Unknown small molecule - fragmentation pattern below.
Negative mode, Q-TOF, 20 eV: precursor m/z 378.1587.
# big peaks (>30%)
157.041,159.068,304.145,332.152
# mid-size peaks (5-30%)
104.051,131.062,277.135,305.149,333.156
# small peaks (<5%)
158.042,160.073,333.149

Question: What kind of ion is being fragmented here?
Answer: [M+HCOO]-
Question: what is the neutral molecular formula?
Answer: C19H19N5O
Question: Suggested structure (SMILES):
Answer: O=C(Cc1ccc(-n2cnnn2)cc1)NCC1CC1c1ccccc1
Question: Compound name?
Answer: N-[(2-phenylcyclopropyl)methyl]-2-[4-(1H-1,2,3,4-tetrazol-1-yl)phenyl]acetamide
